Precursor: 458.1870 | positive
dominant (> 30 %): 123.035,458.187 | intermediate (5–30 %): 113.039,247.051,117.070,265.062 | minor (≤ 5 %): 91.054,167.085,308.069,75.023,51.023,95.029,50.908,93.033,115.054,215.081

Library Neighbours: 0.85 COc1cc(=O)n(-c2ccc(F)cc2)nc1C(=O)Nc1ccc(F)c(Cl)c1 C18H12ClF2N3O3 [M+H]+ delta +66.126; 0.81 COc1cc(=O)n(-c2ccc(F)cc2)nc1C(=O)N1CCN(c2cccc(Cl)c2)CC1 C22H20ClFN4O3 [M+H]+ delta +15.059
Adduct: [M+H]+
Candidate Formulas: C20H32N3O5PS (-0.7 ppm), C27H24FN3O3 (-1.0 ppm), C21H32ClN3O4S (-1.1 ppm), C11H27ClF3N9O5 (+4.7 ppm); 100 CHNOPSFCl formulas within 5 ppm
Formula: C27H24FN3O3
Fragments: 265.062 C15H9N2O3+; 247.051 C12H8FN2O3+; 117.070 C9H9+; 91.054 C7H7+
Groups: amide; methoxy; benzene ring; aryl fluoride
Smiles: c1ccc(C(CCNC(=O)c2nn(-c3ccc(F)cc3)c(=O)cc2OC)c2ccccc2)cc1
Instrument: Orbitrap ID-X
Collision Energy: merged NCE 20/45/60
